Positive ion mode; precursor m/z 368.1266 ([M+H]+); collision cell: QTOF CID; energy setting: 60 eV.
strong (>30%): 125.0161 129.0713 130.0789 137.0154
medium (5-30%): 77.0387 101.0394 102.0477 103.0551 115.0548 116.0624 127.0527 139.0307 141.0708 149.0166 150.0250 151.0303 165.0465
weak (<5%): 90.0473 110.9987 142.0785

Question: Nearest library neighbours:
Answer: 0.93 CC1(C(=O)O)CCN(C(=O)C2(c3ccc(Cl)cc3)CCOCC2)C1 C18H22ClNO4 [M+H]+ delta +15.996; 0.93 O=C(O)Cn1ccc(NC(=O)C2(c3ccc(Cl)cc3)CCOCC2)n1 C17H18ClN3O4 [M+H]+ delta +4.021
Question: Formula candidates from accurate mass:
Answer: C18H22ClNO5 (+1.8 ppm), C15H24F2NO3PS (+2.9 ppm), C12H22F4NO5P (+5.9 ppm), C9H21ClF3N7OS (+6.6 ppm); 98 CHNOPSFCl formulas within 10 ppm
Question: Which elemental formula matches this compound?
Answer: C18H22ClNO5
Question: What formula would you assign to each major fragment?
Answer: 139.0307 C8H8Cl+, 137.0154 C8H6Cl+, 130.0789 C10H10+, 129.0713 C10H9+, 125.0161 C7H6Cl+
Question: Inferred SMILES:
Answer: O=C(O)CC1CN(C(=O)C2(c3ccc(Cl)cc3)CCOCC2)CCO1
